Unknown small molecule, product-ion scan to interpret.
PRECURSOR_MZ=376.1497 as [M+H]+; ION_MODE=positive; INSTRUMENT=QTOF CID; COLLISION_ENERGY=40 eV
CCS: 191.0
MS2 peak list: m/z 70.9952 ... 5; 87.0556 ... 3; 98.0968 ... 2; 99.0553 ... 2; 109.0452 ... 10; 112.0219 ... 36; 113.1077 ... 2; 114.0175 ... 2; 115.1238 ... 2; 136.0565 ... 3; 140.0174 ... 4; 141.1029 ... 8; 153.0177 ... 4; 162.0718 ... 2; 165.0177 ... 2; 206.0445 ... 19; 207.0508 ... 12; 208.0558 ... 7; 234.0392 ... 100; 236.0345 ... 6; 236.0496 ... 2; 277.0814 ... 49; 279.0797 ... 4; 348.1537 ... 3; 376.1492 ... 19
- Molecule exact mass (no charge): 375.1417
- What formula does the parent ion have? C19H23FN3O2S+
- What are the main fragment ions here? 277.0814 C14H14FN2OS+, 234.0392 C12H9FNOS+, 207.0508 C11H10FNS+, 206.0445 C11H9FNS+, 112.0219 C5H6NS+
- m/z 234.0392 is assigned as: C12H9FNOS+
- Any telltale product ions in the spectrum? 109.0452 = fluorobenzyl
- Formula: C19H22FN3O2S
- Which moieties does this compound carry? amide, lactam, benzene ring, piperazine, thiazole, aryl fluoride
- Which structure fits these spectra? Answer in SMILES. CCCC1C(=O)NCCN1C(=O)c1sc(Cc2ccc(F)cc2)nc1C
